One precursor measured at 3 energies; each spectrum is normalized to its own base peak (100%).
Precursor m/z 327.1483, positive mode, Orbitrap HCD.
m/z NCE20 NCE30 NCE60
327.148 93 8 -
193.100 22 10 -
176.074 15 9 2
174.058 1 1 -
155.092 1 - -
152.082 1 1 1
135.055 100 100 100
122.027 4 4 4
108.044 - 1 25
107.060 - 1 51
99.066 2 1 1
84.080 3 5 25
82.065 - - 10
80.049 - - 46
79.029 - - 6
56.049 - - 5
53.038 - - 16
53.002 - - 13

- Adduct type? [M+H]+
- Key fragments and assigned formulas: 193.100 C7H17N2O2S+; 176.074 C7H14NO2S+; 135.055 C7H7N2O+; 108.044 C6H6NO+; 107.060 C6H7N2+; 84.080 C5H10N+; 82.065 C5H8N+; 80.049 C5H6N+
- Predicted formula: C14H22N4O3S
- Which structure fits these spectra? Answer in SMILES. C1CN(S(=O)(=O)CC)CCC1NC(=O)c1cncnc1CC
- What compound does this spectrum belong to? N-[1-(ethanesulfonyl)piperidin-4-yl]-4-ethylpyrimidine-5-carboxamide
